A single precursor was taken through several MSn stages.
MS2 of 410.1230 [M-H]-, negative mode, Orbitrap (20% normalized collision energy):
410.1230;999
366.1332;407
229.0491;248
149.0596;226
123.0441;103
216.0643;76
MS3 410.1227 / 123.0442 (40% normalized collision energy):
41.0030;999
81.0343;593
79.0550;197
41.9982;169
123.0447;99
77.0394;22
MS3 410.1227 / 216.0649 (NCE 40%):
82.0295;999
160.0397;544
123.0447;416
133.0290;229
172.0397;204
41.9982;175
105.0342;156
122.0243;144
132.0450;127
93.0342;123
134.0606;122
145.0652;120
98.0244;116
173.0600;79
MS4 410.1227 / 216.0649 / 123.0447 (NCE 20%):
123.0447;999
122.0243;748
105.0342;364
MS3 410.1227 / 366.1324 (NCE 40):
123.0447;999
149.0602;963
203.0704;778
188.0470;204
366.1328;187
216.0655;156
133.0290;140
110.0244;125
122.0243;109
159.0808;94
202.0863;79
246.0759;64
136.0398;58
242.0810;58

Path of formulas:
C22H20NO7-, minus CO2 gives C21H20NO5-
Molecular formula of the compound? C22H21NO7. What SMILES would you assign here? Cc1cc(O)c2c(C)c(CC(=O)NC(Cc3ccc(O)cc3)C(=O)O)c(=O)oc2c1. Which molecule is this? EiM07-29502.
